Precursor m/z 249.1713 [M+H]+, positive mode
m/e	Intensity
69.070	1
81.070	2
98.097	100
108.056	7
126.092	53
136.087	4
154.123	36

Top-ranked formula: C13H20N4O. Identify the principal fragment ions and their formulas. 154.123 C9H16NO+, 136.087 C7H10N3+, 126.092 C7H12NO+, 108.056 C5H6N3+, 98.097 C6H12N+. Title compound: 1-{3-[(pyrazin-2-yl)amino]propyl}azepan-2-one. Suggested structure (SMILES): C1CCC(=O)N(CCCNc2cnccn2)CC1. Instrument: Bruker timsTOF Pro 2. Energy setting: 40 eV. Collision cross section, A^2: 157.5.
